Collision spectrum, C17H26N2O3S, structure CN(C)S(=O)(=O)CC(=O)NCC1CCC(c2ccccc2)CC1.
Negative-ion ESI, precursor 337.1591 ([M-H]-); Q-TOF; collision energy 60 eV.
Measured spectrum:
Product m/z | 63.962 | 76.969 | 78.986 | 118.968 | 216.143
height | 481 | 129 | 1000 | 84 | 37
Ion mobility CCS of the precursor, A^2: 189.0
